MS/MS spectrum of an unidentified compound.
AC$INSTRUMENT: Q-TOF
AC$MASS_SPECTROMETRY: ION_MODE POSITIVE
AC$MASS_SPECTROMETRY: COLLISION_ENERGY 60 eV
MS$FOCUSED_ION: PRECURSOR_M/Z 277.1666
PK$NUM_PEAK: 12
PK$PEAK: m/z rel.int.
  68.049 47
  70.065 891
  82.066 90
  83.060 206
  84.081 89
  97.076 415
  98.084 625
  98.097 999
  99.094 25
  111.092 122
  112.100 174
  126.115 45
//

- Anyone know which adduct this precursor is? [M+H]+
- State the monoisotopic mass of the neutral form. 276.1586
- Precursor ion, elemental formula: C14H21N4O2+
- Main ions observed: 98.097 C6H12N+; 98.084 C5H10N2+; 70.065 C4H8N+
- Formula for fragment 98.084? C5H10N2+
- Which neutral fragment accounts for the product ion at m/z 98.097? C8H9N3O2
- Neutral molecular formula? C14H20N4O2
- Note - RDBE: 7
- Substructures: tertiary amine; piperazine; furan
- Structure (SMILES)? n1oc(CN2CCN(CCC)CC2)nc1-c1ccco1
